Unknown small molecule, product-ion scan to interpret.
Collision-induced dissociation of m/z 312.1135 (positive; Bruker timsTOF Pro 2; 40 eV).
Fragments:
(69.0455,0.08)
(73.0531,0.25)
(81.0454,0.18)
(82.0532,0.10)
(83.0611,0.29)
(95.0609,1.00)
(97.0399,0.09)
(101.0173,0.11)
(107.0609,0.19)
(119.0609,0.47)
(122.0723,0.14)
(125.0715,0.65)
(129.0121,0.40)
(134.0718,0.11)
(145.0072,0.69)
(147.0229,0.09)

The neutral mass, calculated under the [M+H]+ assumption, is 312.1135 - 1.0073 = 311.1062 Da.
Formula: C12H17N5O3S, +3.3 ppm, RDBE 7 (one of 41 candidates at 10 ppm).
How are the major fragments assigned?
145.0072 C4H5N2O2S+, loss of C8H13N3O
129.0121 C4H5N2OS+, loss of C8H13N3O2
125.0715 C6H9N2O+, loss of C6H9N3O2S
122.0723 C6H8N3+, loss of C6H10N2O3S
119.0609 C7H7N2+, loss of C5H11N3O3S
107.0609 C6H7N2+, loss of C6H11N3O3S
95.0609 C5H7N2+, loss of C7H11N3O3S
83.0611 C4H7N2+, loss of C8H11N3O3S
81.0454 C4H5N2+, loss of C8H13N3O3S
Interpreted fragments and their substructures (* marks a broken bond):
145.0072 *S(=O)(=O)c1cn(C)cn1
95.0609 *CC(*)c1ncc[nH]1
83.0611 *c1cn(C)cn1
81.0454 *c1cn(C)cn1
Our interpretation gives 4-{[(4R)-2-(1H-imidazol-2-yl)-4-methoxypyrrolidin-1-yl]sulfonyl}-1-methyl-1H-imidazole (C12H17N5O3S): n1(C)cnc(S(=O)(=O)N2CC(OC)CC2c2ncc[nH]2)c1
